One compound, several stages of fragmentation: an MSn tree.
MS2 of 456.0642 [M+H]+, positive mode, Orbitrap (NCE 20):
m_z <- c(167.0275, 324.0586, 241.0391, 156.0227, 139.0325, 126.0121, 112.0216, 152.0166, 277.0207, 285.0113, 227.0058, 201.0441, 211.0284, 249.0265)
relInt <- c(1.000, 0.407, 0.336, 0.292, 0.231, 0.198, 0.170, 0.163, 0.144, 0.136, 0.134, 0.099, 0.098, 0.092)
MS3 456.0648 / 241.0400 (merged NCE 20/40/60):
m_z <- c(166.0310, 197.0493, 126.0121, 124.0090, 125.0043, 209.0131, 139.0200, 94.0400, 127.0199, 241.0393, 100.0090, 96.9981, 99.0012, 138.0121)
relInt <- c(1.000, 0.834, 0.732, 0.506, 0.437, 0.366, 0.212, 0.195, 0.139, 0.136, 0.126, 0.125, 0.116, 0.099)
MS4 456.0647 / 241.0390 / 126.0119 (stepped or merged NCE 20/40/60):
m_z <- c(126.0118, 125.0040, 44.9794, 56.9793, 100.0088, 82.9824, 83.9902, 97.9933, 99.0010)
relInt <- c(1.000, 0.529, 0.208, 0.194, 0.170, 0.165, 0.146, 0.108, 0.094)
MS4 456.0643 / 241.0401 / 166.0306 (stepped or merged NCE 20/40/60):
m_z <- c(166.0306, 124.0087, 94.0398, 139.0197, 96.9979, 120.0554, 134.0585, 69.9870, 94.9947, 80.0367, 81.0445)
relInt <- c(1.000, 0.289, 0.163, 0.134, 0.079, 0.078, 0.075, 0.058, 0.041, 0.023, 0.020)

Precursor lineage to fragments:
C16H18N5O7S2+, minus C8H9NO4S gives C8H9N4O3S+, minus C4H5NO3 gives C4H4N3S+
- Determine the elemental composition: C16H17N5O7S2
- Metabolite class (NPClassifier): Amino acids and Peptides / β-lactams / Cephalosporins
- Compound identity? cefotaxime
- Enter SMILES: CON=C(C(=O)NC1C(=O)N2C(C(=O)O)=C(COC(C)=O)CSC12)c1csc(N)n1
- Literature-reported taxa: Melodinus khasianus, Melodinus cochinchinensis
